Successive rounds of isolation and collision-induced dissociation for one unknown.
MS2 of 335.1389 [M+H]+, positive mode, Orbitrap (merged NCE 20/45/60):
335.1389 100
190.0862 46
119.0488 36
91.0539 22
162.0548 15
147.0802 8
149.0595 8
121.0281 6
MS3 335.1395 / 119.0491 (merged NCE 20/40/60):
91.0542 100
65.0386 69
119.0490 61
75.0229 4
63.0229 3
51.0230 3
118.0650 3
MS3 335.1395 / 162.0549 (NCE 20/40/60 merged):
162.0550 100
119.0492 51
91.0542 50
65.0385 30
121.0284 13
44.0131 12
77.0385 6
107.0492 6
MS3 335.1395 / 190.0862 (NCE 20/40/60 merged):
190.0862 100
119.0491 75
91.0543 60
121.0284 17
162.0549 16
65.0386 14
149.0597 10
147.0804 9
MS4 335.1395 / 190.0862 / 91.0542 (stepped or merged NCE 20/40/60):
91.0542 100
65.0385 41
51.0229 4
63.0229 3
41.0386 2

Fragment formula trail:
C20H19N2O3+, minus C12H12N2O2 gives C8H7O+
Q: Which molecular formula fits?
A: C20H18N2O3
Q: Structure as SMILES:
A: CCOc1ccc(-c2cc(=O)n(CC(=O)c3ccccc3)cn2)cc1
